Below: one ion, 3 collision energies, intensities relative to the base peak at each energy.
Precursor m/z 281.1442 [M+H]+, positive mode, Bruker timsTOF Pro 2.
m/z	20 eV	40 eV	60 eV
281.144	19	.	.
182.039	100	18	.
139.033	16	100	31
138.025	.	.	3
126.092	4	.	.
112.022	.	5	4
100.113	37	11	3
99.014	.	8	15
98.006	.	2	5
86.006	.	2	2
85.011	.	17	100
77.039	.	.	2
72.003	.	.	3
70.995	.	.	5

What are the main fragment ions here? 182.039 C7H8N3OS+, 139.033 C6H7N2S+, 100.113 C6H14N+
Determine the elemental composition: C13H20N4OS
Translate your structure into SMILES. CCC1(C)CN(C(=O)NCc2nnc(C3CC3)s2)C1
